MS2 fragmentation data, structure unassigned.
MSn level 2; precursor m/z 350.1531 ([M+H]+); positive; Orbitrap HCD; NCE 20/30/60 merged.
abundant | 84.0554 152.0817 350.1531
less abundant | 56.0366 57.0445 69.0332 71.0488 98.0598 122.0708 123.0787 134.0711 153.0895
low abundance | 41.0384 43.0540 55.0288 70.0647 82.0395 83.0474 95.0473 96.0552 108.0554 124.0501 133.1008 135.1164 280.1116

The [M+H]+ assignment implies a neutral mass of 350.1531 - 1.0073 = 349.1458 Da.
Candidates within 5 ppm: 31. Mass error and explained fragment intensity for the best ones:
C17H23N3O3S -0.5 ppm, 100%
C15H17F2N7O -1.3 ppm, 100%
C10H23N9OS2 -2.5 ppm, 100%
C12H18F3N7O2 -4.5 ppm, 100%
Although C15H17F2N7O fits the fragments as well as C17H23N3O3S does, the formula is C17H23N3O3S (-0.5 ppm, RDBE 8).
What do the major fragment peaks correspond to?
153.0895 C7H11N3O+, loss of C10H13O2S
152.0817 C7H10N3O+, loss of C10H14O2S
134.0711 C7H8N3+, loss of C10H16O3S
123.0787 C6H9N3+, loss of C11H15O3S
122.0708 C6H8N3+, loss of C11H16O3S
96.0552 C4H6N3+, loss of C13H18O3S
84.0554 C3H6N3+, loss of C14H18O3S
71.0488 C4H7O+, loss of C13H17N3O2S
69.0332 C4H5O+, loss of C13H19N3O2S
Product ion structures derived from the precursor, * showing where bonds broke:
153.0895 *Nc1cnn(C2CCOC2)c1
152.0817 *Nc1cnn(C2CCOC2)c1
84.0554 *Nc1cnn(*)c1
71.0488 *C1CCOC1
Pretty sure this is c1(C)c(C)cc(C)c(C)c1S(=O)(=O)Nc1cnn(C2CCOC2)c1 - formula checks out as C17H23N3O3S.
